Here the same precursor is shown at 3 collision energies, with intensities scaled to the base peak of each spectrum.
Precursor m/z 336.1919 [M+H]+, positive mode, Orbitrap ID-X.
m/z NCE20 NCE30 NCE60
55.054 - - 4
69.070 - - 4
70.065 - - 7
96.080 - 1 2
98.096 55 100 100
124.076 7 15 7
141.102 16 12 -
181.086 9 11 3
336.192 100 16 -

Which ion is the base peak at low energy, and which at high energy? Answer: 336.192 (C17H26N3O4+) and 98.096 (C6H12N+), respectively.
- Candidate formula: C17H25N3O4
- Inferred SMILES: COc1cc(C=NNC(=O)CN2CCCCC2)cc(OC)c1OC
